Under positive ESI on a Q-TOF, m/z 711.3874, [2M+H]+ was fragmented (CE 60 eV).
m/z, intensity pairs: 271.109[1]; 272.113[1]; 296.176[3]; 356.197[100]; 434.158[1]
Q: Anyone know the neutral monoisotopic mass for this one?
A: 355.1896
Q: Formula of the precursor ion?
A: C40H51N6O6+
Q: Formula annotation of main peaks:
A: 356.197 C20H26N3O3+, 296.176 C18H22N3O+
Q: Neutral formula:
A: C20H25N3O3
Q: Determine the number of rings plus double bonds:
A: 10
Q: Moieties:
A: carboxylic acid; amide; benzene ring; pyrazole
Q: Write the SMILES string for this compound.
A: CCN(C(=O)c1ccc(-n2nc(C)c(CCC(=O)O)c2C)cc1)C1CC1
Q: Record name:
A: 3-(1-{4-[cyclopropyl(ethyl)carbamoyl]phenyl}-3,5-dimethyl-1H-pyrazol-4-yl)propanoic acid
